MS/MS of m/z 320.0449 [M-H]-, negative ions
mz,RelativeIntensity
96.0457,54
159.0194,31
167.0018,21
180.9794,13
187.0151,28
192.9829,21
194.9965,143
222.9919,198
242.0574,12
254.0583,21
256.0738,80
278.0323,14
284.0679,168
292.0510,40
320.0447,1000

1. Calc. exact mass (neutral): 321.0516
2. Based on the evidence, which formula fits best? C14H12ClN3O4
3. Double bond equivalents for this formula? 10
4. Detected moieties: amide, lactam, benzene ring, aryl chloride
5. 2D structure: Cc1nc(C)c(C(=O)Nc2cc3c(cc2Cl)NC(=O)CO3)o1
6. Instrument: Bruker timsTOF Pro 2
7. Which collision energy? 20/40/60 eV combined
8. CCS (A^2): 174.4
